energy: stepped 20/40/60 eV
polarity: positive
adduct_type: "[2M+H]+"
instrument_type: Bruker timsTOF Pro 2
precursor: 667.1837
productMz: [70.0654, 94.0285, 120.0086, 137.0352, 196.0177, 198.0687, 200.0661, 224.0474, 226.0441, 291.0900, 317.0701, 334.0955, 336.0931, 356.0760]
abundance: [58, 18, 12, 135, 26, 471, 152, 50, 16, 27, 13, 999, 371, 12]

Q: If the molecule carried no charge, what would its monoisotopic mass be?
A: 333.0880
Q: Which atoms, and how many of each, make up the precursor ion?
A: C32H33Cl2N6O6+
Q: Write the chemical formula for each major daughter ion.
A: 334.0955 C16H17ClN3O3+, 198.0687 C10H13ClNO+, 137.0352 C6H5N2O2+
Q: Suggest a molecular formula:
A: C16H16ClN3O3
Q: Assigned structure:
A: NC(=O)c1c[nH]c(C(=O)N2CCC(Oc3cccc(Cl)c3)C2)c1
Q: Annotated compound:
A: 5-[3-(3-chlorophenoxy)pyrrolidine-1-carbonyl]-1H-pyrrole-3-carboxamide
